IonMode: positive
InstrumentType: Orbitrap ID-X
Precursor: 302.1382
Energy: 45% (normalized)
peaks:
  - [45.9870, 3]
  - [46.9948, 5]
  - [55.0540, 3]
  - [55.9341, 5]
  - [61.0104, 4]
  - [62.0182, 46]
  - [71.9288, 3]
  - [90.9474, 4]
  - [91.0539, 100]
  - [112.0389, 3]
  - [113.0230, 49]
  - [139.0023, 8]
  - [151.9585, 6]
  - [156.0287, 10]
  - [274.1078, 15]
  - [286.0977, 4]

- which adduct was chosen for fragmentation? [M+H]+
- Empirical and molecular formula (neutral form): C17H19NO4
- Structure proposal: CCOc1coc(C(=O)NCCCc2ccccc2)cc1=O
